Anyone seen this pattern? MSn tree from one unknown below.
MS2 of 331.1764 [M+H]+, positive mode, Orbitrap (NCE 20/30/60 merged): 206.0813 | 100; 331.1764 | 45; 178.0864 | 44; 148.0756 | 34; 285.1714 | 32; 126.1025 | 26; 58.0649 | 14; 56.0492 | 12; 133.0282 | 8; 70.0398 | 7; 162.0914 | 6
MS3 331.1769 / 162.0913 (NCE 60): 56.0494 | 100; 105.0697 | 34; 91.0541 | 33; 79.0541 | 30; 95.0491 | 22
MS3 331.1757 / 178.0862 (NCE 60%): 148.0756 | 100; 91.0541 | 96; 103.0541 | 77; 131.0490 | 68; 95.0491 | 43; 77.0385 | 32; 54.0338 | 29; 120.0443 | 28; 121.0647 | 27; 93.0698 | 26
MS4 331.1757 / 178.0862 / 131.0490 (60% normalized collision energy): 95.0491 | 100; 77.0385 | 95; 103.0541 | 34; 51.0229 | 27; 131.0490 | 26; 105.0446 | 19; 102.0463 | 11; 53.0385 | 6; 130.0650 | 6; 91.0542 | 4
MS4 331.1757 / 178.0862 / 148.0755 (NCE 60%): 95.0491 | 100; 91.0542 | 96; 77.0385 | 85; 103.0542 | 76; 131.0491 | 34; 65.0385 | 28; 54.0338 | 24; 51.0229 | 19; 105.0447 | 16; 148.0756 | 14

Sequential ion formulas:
C17H23N4O3+, minus C7H11N3O2 gives C10H12NO+
C17H23N4O3+, minus C7H11N3O gives C10H12NO2+, minus CH5NO gives C9H7O+
C17H23N4O3+, minus C7H11N3O gives C10H12NO2+, minus CH2O gives C9H10NO+
- Suggest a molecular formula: C17H22N4O3
- Structure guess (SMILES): C(=O)(O)C1c2ccccc2OCCN1Cc1ncnn1CC(C)C
